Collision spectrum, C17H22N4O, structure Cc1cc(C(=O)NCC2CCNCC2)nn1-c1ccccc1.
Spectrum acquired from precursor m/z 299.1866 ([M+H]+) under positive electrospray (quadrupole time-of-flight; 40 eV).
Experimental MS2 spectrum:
strong (>30%): 185.0717 [C11H9N2O+]
medium (5-30%): 98.0973 [C6H12N+] 116.0503 144.0454
weak (<5%): 89.0391 130.0661 157.0771 [C10H9N2+] 158.0610 159.0929 [C10H11N2+] 184.0649 [C11H8N2O+]
CCS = 175.5
